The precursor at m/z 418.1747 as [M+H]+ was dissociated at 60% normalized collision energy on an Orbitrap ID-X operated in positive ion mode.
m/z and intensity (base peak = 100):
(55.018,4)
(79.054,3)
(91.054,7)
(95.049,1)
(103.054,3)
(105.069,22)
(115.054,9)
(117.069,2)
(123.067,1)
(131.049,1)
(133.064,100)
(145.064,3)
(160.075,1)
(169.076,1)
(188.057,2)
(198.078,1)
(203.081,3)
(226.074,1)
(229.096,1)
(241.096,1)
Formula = C24H23N3O4
Smiles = COc1ccccc1-c1ccc(=O)n(C2CN(C(=O)C3OCCc4ccccc43)C2)n1
